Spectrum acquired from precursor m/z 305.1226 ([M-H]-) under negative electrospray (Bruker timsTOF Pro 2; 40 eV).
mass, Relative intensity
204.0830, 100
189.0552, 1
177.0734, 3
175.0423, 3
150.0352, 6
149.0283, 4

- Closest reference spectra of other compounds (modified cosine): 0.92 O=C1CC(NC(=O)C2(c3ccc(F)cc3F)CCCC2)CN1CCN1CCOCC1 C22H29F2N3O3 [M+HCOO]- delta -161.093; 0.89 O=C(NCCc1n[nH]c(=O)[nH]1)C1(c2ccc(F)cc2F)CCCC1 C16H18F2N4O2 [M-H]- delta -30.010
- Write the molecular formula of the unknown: C15H16F2N4O
- The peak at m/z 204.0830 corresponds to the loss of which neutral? C3H4FN3
- Number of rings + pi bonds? 9
- Structural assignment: O=C(NCc1nnc[nH]1)C1(c2ccc(F)cc2F)CCCC1
